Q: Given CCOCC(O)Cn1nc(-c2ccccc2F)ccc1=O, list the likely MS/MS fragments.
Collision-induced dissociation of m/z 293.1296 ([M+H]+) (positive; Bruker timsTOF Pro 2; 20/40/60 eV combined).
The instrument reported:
strong (>30%): 247.088
medium (5-30%): 85.065 133.045 146.048 148.056 175.066 176.051 191.062 203.062 275.119
weak (<5%): 160.056 293.130
